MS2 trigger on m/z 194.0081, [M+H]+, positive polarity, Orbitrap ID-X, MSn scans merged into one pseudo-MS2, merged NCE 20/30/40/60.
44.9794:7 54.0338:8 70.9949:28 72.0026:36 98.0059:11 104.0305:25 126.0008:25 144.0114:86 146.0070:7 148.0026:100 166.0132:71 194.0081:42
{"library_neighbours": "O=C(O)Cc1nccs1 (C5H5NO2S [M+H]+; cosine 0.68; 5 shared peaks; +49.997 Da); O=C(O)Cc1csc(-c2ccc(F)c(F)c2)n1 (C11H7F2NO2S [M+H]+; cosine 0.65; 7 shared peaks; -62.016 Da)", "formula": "C6H5F2NO2S", "precursor_ion": "C6H6F2NO2S+", "smiles": "Cc1csc(C(F)(F)C(=O)O)n1", "name": "2,2-difluoro-2-(4-methyl-1,3-thiazol-2-yl)acetic acid"}
